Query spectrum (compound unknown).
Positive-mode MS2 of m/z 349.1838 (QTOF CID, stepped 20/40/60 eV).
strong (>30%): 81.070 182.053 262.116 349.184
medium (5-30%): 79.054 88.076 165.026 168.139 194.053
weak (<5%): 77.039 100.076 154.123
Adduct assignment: [M+H]+
Which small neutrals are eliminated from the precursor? C4H9NO (morpholine) to 262.116
What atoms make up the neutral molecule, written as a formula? C18H22F2N4O
Tentative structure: Fc1cc2ncnc(NCC3(N4CCOCC4)CCCC3)c2cc1F
